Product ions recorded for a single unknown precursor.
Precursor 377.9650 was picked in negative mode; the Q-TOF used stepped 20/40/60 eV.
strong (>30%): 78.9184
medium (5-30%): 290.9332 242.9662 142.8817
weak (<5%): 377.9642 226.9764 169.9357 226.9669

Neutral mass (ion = [M-H]-): 377.9650 + 1.0073 = 378.9723 Da.
The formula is C12H14BrNO6S (-0.6 ppm, RDBE 6).
Interpretation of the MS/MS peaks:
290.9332 C9H8BrO4S-, loss of C3H5NO2
78.9184 Br-, loss of C12H13NO6S; bromide
Substructure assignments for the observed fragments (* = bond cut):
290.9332 *S(=O)(=O)c1ccc(C(=O)OCC)cc1Br
Here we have 2-[N-methyl-2-bromo-4-(ethoxycarbonyl)benzenesulfonamido]acetic acid, C12H14BrNO6S, whose SMILES is CCOC(=O)c1ccc(S(=O)(=O)N(C)CC(=O)O)c(Br)c1.
